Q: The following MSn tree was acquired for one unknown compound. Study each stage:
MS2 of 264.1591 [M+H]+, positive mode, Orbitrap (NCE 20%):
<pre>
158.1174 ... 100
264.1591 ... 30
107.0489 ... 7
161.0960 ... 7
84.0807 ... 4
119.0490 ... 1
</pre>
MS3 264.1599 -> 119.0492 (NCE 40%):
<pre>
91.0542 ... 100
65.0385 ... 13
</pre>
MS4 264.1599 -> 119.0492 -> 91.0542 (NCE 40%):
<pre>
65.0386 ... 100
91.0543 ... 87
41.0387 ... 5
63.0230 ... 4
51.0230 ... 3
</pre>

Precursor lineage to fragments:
C15H22NO3+ -(C7H15NO2)-> C8H7O+ -(CO)-> C7H7+
Chemical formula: C15H21NO3
Propose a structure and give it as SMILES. CCOC(=O)CN1Cc2ccccc2OC(C)(C)C1
